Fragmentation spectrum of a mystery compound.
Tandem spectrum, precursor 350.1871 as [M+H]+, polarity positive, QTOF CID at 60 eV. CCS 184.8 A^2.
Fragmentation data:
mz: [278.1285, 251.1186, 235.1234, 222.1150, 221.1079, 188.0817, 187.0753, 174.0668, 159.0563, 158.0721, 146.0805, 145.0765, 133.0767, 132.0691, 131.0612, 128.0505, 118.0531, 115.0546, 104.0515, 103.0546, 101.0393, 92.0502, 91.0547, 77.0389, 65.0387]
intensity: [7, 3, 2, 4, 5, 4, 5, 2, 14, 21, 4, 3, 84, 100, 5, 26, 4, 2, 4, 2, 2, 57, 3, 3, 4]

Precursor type [M+H]+; M(neutral) = 350.1871 - 1.0073 = 349.1798 Da.
With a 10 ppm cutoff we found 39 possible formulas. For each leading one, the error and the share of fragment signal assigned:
C18H24FN3O3 -1.0 ppm, 94%
C21H23N3O2 +2.3 ppm, 98%
C14H20FN9O +6.7 ppm, 99%
C17H19N9 +10.0 ppm, 93%
Result: C21H23N3O2 (+2.3 ppm, RDBE 12). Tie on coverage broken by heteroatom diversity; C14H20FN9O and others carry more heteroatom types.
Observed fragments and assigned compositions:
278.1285 C17H16N3O+, loss of C4H8O
187.0753 C12H11O2+, loss of C9H13N3
159.0563 C9H7N2O+, loss of C12H17NO
158.0721 C9H8N3+, loss of C12H16O2
133.0767 C8H9N2+, loss of C13H15NO2
132.0691 C8H8N2+, loss of C13H16NO2
131.0612 C8H7N2+, loss of C13H17NO2
128.0505 C9H6N+, loss of C12H18N2O2
92.0502 C6H6N+, loss of C15H18N2O2
Likely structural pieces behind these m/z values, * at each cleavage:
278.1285 *C(CN(*)C(=O)c1cnc2ccc(C)cn12)c1ccccc1
159.0563 *C(=O)c1cnc2ccc(C)cn12
133.0767 *c1cnc2ccc(C)cn12
132.0691 *c1cnc2ccc(C)cn12
The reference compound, Cc1ccc2ncc(C(=O)N3CC(c4ccccc4)OCC3(C)C)n2c1, has the formula C21H23N3O2.
